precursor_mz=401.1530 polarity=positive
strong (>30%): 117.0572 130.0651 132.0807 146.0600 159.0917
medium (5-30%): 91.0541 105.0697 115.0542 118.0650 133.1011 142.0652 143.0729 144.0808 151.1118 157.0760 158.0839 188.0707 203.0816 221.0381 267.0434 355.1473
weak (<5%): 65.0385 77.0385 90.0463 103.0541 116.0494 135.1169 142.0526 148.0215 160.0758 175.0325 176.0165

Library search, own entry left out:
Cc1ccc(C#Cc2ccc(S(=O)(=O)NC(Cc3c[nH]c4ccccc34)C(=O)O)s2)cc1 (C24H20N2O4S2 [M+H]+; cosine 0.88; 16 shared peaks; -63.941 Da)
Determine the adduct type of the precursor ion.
[M+H]+
Formula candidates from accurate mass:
C21H24N2O4S (+0.1 ppm), C15H27Cl2FN4O3 (+3.2 ppm), C14H27ClFN4O4P (+3.7 ppm), C14H21FN8O3S (+4.0 ppm); 77 CHNOPSFCl formulas within 5 ppm
What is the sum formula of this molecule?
C21H24N2O4S
Precursor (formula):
C21H25N2O4S+
Main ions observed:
188.0707 C11H10NO2+, 159.0917 C10H11N2+, 132.0807 C9H10N+, 130.0651 C9H8N+, 117.0572 C8H7N+
Anything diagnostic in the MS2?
159.0917 = tryptophan immonium, 130.0651 = indolylmethyl (quinolinium)
Calc. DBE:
11
Compound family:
Benzene and substituted derivatives / Benzenesulfonamides
Tentative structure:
Cc1cc(C)c(C)c(S(=O)(=O)NC(Cc2c[nH]c3ccccc23)C(=O)O)c1C
Identified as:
N-[(2,3,5,6-tetramethylphenyl)sulfonyl]tryptophan
Instrument:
Orbitrap ID-X, MSn scans merged into one pseudo-MS2
Energy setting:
merged NCE 15/20/40/60
